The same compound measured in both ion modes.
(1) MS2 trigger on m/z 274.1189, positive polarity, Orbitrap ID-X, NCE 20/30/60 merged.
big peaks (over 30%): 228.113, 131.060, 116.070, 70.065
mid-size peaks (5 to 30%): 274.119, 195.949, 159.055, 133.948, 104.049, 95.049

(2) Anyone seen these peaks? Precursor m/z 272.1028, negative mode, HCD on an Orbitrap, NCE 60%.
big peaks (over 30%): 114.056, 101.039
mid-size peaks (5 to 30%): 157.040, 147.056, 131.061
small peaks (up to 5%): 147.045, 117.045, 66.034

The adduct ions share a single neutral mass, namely 273.1116 from 274.1189 as [M+H]+; 273.1101 from 272.1028 as [M-H]-.
Give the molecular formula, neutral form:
C14H15N3O3
Major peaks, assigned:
from the [M-H]- precursor, 157.040 C9H5N2O-; 131.061 C8H7N2-; 114.056 C5H8NO2-
2D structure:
n1[nH]c(CC(=O)N2CCCC2C(=O)O)c2ccccc12
